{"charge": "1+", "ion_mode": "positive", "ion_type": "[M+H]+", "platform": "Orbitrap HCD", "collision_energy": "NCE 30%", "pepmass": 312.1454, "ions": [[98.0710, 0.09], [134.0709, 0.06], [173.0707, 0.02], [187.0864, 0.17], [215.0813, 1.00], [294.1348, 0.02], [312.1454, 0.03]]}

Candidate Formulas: C16H17N5O2 (-0.3 ppm), C16H25NOS2 (+1.2 ppm), C11H17F4N5O (+3.9 ppm); 14 CHNOPSFCl formulas within 5 ppm
Formula: C16H17N5O2
Precursor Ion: C16H18N5O2+
Smiles: C(CCC(=O)Nc1cnn(C)c1)c1nc(=O)c2ccccc2[nH]1
